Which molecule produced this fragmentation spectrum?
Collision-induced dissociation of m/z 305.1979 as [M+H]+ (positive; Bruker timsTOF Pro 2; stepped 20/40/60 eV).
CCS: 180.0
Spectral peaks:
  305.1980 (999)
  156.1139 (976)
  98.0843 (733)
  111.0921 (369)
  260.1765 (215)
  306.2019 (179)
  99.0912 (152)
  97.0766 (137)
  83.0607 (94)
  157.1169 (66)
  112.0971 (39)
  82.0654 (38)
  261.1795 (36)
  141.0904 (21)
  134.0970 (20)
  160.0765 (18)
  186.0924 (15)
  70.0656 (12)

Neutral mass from [M+H]+: 305.1979 - 1.0073 = 304.1906 Da.
Candidates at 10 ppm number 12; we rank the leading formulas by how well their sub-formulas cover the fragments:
C16H24N4O2 +2.3 ppm, 90%
C9H21FN10O +7.4 ppm, 90%
C13H25FN4O3 -1.5 ppm, 88%
C14H29N2O3P -3.1 ppm, 88%
Fragment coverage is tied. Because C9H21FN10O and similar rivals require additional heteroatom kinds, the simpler C16H24N4O2 is chosen (+2.3 ppm; RDBE 7).
Fragment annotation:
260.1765 C15H22N3O+, loss of formamide (or NH3 + CO) (CH3NO)
156.1139 C7H14N3O+, loss of C9H11NO
111.0921 C6H11N2+, loss of C10H14N2O2
98.0843 C5H10N2+, loss of C11H15N2O2
97.0766 C5H9N2+, loss of C11H16N2O2
83.0607 C4H7N2+, loss of C12H18N2O2
82.0654 C5H8N+, loss of C11H17N3O2
Observed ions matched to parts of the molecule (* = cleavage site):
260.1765 *CN1CCN(CC(=O)Nc2cccc(CC)c2)CC1
156.1139 *CN1CCN(CC(N)=O)CC1
111.0921 *CN1CCN(C*)CC1
83.0607 *N1CCN(*)CC1
Thus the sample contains 2-[4-(carbamoylmethyl)piperazin-1-yl]-N-(3-ethylphenyl)acetamide (C16H24N4O2), drawn as CCc1cccc(NC(=O)CN2CCN(CC(N)=O)CC2)c1.
